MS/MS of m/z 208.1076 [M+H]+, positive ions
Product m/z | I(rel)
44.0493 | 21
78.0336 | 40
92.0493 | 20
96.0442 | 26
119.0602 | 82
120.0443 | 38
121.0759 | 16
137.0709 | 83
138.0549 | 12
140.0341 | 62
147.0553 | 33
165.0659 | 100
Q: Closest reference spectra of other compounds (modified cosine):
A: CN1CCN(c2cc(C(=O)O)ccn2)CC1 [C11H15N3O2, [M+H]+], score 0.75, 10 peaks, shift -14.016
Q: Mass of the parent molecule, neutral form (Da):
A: 207.1008
Q: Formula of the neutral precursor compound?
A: C10H13N3O2
Q: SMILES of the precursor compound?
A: OC(=O)c1ccc(N2CCNCC2)nc1
Q: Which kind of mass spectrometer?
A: Orbitrap ID-X
Q: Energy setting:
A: 60% (normalized)
